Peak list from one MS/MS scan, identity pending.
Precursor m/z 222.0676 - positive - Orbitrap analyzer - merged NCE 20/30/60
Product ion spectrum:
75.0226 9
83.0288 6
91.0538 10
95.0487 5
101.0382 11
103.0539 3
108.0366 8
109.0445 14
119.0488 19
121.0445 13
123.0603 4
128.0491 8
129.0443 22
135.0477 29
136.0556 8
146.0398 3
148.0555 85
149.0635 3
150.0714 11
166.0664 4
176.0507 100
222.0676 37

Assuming [M+H]+, subtracting the adduct gives 222.0676 - 1.0073 = 221.0603 Da for the neutral.
Candidates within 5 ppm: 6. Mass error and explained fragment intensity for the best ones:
C11H12NO2P -1.1 ppm, 17%
C10H8FN3O2 +1.2 ppm, 100%
C12H12ClNO -1.9 ppm, 17%
C7H9F2N3O3 -4.0 ppm, 52%
Fragment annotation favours C10H8FN3O2, with a +1.2 ppm error and RDBE of 8.
Fragments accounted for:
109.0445 C7H6F+, loss of C3H3N3O2; fluorobenzyl
108.0366 C7H5F+, loss of C3H4N3O2
91.0538 C7H7+, loss of C3H2FN3O2
75.0226 C6H3+, loss of C4H6FN3O2
So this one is 1-(4-fluoro-2-methylphenyl)-1H-1,2,3-triazole-4-carboxylic acid, C10H8FN3O2, with SMILES Cc1cc(F)ccc1-n1cc(C(=O)O)nn1.
